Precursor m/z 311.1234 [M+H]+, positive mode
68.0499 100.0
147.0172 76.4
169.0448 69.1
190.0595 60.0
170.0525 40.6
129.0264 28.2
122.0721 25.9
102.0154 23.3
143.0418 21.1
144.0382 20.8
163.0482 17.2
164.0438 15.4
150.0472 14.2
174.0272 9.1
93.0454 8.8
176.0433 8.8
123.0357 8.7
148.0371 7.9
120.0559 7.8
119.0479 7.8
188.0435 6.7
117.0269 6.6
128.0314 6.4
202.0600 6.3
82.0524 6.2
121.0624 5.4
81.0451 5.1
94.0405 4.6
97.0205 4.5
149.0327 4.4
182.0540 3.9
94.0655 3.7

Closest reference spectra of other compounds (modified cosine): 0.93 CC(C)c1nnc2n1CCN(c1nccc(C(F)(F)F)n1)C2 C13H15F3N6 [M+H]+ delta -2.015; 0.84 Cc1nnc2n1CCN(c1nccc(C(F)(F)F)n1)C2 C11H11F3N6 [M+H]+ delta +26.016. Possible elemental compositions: C8H19FN8S2 (+1.0 ppm), C13H13F3N6 (+2.4 ppm), C10H19F5N2OS (+7.4 ppm), C10H14N8O4 (+7.5 ppm), C17H20ClFO2 (+8.2 ppm); 47 CHNOPSFCl formulas within 10 ppm. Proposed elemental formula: C13H13F3N6. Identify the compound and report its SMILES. FC(F)(F)c1ccnc(N2CCn3c(nnc3C3CC3)C2)n1. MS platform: Bruker timsTOF Pro 2. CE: 60 eV. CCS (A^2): 169.0.
